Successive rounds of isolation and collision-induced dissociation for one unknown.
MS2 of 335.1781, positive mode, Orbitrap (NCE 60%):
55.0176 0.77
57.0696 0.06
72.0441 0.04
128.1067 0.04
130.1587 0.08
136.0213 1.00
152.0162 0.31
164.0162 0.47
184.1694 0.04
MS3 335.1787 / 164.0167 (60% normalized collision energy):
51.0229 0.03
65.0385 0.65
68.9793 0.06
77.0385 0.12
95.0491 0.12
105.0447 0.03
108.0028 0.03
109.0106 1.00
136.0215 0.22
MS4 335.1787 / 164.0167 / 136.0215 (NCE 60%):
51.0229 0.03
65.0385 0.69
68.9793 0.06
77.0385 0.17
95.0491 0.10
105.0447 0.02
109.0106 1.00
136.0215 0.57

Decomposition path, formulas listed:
C18H27N2O2S+, minus C10H21NO gives C8H6NOS+, minus CO gives C7H6NS+
Question: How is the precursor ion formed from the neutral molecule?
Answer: [M+H]+
Question: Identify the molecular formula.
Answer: C18H26N2O2S
Question: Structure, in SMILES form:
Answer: CCCCN(CCCC)C(=O)CCn1c(=O)sc2ccccc21
